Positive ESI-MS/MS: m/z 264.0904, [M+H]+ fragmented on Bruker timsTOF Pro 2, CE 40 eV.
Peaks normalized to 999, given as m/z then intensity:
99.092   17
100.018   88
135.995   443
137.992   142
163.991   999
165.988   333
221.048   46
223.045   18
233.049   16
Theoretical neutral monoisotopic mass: 263.0825
Formula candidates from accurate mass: C5H16Cl2FN7 (+1.1 ppm), C13H14ClN3O (+2.2 ppm), C8H14ClF4N3 (+7.2 ppm), C8H14FN5O2S (-8.0 ppm); 23 CHNOPSFCl formulas within 10 ppm
Q: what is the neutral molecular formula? C13H14ClN3O
What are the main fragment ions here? 221.048 C11H10ClN2O+, 163.991 C8H3ClNO+, 135.995 C7H3ClN+, 100.018 C7H2N+
Structural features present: amide; tertiary amine; nitrile; benzene ring; piperazine; aryl chloride
2D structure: CN1CCN(C(=O)c2ccc(Cl)c(C#N)c2)CC1
Molecule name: 2-chloro-5-(4-methylpiperazine-1-carbonyl)benzonitrile
